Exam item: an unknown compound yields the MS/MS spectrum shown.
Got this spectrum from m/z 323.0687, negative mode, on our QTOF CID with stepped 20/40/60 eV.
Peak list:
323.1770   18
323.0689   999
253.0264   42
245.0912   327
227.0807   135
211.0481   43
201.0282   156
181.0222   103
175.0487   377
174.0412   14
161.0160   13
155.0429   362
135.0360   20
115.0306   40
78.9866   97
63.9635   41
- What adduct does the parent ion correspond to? [M-H]-
- Write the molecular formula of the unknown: C12H15F3N2O3S
- Proposed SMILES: S(C)(=O)(=O)Nc1ccc(C(F)(F)F)cc1NC(=O)C(C)C
- Exam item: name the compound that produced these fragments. N-[2-methanesulfonamido-5-(trifluoromethyl)phenyl]-2-methylpropanamide
